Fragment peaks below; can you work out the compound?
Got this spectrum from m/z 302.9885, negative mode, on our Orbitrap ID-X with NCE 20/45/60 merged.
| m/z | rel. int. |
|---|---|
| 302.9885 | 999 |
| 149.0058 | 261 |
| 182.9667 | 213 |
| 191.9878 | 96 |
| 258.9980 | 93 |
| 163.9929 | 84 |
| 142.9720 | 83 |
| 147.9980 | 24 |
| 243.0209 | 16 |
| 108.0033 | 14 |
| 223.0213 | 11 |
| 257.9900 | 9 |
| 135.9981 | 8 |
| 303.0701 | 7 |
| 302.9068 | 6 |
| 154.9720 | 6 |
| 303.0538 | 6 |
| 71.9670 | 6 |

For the [M-H]- case the neutral comes to 302.9885 + 1.0073 = 303.9958 Da.
Formula: C15H9ClO3S, -1.0 ppm, RDBE 11 (one of 36 candidates at 5 ppm).
Product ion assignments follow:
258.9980 C14H8ClOS-, loss of CO2
191.9878 C9H4O3S-, loss of C6H4Cl
163.9929 C8H4O2S-, loss of C7H4ClO
149.0058 C8H5OS-, loss of C7H3ClO2
142.9720 C6H4ClS-, loss of C9H4O3
Here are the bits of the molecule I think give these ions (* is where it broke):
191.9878 *Sc1c(O)c2ccccc2oc1=O
142.9720 *Sc1ccc(Cl)cc1
Record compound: 3-[(4-chlorophenyl)sulfanyl]-4-hydroxy-2H-chromen-2-one [C15H9ClO3S] c1(O)c(Sc2ccc(Cl)cc2)c(=O)oc2ccccc12
